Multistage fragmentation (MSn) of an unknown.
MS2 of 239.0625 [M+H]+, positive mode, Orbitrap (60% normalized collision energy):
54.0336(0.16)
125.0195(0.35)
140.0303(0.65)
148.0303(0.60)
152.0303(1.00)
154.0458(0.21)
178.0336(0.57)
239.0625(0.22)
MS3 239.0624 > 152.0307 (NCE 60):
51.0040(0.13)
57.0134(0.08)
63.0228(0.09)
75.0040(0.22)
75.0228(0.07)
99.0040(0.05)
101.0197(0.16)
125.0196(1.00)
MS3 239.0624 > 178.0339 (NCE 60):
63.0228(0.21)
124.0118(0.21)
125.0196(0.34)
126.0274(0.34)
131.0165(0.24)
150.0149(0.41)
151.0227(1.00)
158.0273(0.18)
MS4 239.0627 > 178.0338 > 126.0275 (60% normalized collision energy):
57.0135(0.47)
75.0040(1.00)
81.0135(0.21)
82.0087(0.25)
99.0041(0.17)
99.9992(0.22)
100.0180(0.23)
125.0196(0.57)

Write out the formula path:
C11H9F2N2O2+ -(C2H5O2)-> C9H4F2N2+ -(C2N2)-> C7H4F2+
{"formula": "C11H8F2N2O2", "smiles": "Cc1cc(C(=O)O)nn1-c1c(F)cccc1F"}
